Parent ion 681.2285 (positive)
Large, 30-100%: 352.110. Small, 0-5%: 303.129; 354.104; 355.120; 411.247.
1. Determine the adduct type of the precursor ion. [2M+Na]+
2. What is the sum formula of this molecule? C17H19N3O2S
3. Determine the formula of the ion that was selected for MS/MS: C34H38N6NaO4S2+
4. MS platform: Bruker timsTOF Pro 2
5. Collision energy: 40 eV
6. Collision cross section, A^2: 261.0
